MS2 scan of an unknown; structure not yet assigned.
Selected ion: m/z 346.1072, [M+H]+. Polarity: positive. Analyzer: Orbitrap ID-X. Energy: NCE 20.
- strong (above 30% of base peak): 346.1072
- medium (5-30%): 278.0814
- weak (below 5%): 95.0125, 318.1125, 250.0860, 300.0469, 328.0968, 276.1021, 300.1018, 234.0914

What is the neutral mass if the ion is [M+H]+? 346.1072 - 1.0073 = 345.0999 Da.
Candidates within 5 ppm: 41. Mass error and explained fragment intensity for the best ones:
C13H16F5NO4 -0.1 ppm, 93%
C21H15NO4 -0.5 ppm, 93%
C11H13F2N7O4 +0.6 ppm, 93%
C13H19N3O6S +1.4 ppm, 93%
Parsimony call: C21H15NO4 (-0.5 ppm, RDBE 15) beats C13H16F5NO4, which covers the fragments equally but needs more heteroatom kinds.
Subformula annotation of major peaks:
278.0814 C17H12NO3+, loss of C4H4O
95.0125 C5H3O2+, loss of C16H13NO2
Cleavage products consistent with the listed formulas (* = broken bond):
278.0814 *C(=O)Nc1ccc(-c2cc3ccccc3oc2=O)c(C)c1
95.0125 *C(=O)c1ccco1
Structure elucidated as Cc1cc(NC(=O)c2ccco2)ccc1-c1cc2ccccc2oc1=O; its formula is C21H15NO4.
